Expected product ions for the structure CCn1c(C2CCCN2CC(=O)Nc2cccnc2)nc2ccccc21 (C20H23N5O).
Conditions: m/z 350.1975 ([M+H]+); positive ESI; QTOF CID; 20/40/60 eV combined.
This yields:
# mz	Height	ion
82.0655	384	C5H8N+
84.0812	103	C5H10N+
107.0611	88	C6H7N2+
147.0925	535	C9H11N2+
204.1136	1000	C11H14N3O+
350.1979	264	C20H24N5O+
CCS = 188.0
